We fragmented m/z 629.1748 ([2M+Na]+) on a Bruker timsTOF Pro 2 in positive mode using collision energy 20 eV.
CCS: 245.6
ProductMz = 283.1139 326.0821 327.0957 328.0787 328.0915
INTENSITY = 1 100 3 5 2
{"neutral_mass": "303.0929", "formula": "C16H17NO3S"}
